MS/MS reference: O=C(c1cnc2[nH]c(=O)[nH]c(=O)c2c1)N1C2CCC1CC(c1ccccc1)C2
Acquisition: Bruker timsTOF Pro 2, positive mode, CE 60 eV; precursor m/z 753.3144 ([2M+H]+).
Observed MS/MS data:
105.0699;0.03 "C8H9+" / 171.1172;0.04 "C13H15+" / 186.1287;0.15 "C13H16N+" / 190.0248;0.15 "C8H4N3O3+" / 273.1002;0.03 "C13H13N4O3+" / 377.1614;1.00 "C21H21N4O3+"
Collision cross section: 261.3
